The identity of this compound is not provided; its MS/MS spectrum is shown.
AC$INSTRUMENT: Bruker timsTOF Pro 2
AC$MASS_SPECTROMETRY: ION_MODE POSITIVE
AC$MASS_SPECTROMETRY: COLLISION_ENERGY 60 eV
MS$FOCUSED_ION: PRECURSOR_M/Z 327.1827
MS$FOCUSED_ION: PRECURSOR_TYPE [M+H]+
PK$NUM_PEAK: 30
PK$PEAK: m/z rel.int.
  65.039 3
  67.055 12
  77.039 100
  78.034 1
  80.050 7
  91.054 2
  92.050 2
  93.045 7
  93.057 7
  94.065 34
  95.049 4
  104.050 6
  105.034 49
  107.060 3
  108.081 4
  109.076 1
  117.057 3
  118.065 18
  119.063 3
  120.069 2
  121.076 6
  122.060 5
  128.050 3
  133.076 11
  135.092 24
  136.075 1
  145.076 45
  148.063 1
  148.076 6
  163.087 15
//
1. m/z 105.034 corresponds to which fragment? C7H5O+
2. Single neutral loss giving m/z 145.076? C9H14N2O2
3. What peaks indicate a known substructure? 105.034 = benzoyl; 77.039 = phenyl
4. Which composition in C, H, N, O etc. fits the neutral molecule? C18H22N4O2
5. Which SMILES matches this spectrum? Cc1ncc(C(=O)NCCNC(=O)c2ccccc2)c(C(C)C)n1
